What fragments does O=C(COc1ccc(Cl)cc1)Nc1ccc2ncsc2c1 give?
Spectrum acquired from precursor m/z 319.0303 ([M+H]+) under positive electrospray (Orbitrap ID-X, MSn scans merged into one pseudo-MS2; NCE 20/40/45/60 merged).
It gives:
[mz[104.0494]=5 [C7H6N+],mz[108.0027]=3,mz[109.0106]=4,mz[134.0059]=7 [C7H4NS+],mz[135.0137]=19 [C7H5NS+],mz[136.0215]=13 [C7H6NS+],mz[149.0293]=5,mz[150.0246]=5 [C7H6N2S+],mz[163.0324]=44 [C8H7N2S+],mz[191.0274]=100 [C9H7N2OS+],mz[192.0353]=3 [C9H8N2OS+],mz[319.0304]=42 [C15H12ClN2O2S+]]
